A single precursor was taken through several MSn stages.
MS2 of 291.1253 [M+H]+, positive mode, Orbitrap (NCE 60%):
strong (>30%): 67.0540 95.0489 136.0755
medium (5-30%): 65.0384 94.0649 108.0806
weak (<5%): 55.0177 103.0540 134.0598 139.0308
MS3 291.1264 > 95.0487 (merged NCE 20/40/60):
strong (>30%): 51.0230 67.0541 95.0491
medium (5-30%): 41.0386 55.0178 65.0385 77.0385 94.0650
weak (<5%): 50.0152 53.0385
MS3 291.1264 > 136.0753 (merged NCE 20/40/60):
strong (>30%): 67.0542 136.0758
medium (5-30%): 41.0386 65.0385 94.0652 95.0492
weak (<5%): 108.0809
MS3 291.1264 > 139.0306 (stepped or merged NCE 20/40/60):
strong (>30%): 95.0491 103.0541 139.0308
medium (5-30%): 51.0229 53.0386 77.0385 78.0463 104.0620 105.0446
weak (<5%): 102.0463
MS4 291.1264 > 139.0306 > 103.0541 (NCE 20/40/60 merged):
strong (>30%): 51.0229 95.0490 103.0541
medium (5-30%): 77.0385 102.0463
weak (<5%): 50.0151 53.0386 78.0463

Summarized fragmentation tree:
C16H20ClN2O+ -(C10H13ClN2)-> C6H7O+
C16H20ClN2O+ -(C8H10ClN)-> C8H10NO+
C16H20ClN2O+ -(C8H12N2O)-> C8H8Cl+ -(ClH)-> C8H7+
Question: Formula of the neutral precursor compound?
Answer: C16H19ClN2O
Question: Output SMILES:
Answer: c1(C)nc2c(o1)CCCC2NC(C)c1ccccc1Cl
